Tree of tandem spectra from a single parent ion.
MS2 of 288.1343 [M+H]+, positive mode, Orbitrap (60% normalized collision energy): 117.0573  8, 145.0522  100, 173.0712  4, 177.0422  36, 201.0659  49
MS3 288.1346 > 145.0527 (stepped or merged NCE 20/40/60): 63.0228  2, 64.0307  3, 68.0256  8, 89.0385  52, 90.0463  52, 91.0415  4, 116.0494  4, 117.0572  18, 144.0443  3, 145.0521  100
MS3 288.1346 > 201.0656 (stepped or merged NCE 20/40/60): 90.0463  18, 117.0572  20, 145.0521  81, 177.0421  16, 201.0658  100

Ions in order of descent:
C15H18N3O3+ -(C6H11N2O2)-> C9H7NO+
C15H18N3O3+ -(C4H9NO)-> C11H9N2O2+
1. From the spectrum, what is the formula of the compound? C15H17N3O3
2. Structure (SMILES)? CC(C)NC(=O)CNC(=O)c1ccnc(-c2ccco2)c1
